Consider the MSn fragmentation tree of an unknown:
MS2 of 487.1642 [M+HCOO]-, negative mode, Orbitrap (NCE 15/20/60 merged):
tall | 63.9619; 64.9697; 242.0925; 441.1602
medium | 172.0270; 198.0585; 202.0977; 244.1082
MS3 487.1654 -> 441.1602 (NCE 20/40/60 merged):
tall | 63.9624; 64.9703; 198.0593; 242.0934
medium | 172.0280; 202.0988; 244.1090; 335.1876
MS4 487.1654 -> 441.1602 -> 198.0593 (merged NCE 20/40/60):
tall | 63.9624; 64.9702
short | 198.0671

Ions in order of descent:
C23H27N4O6S- -(CH2O2)-> C22H25N4O4S- -(C13H13N3O2)-> C9H12NO2S-
- What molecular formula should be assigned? C22H26N4O4S
- Enter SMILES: Cc1oc(-c2[nH]ncc2C(=O)N2CCCC2)cc1S(=O)(=O)NCCCc1ccccc1
- Compound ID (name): 2-METHYL-N-(3-PHENYLPROPYL)-5-[4-(PYRROLIDINE-1-CARBONYL)-1H-PYRAZOL-5-YL]FURAN-3-SULFONAMIDE
